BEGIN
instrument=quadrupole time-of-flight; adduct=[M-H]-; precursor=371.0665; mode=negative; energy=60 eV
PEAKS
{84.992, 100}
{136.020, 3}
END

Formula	C16H12F4N2O4
Fragments	84.992 CF3O-
Groups	amide, methoxy, benzene ring, trifluoromethyl, aryl fluoride
Smiles	COc1ccc(OC(F)(F)F)c(C(=O)Nc2ccc(F)c(C(N)=O)c2)c1
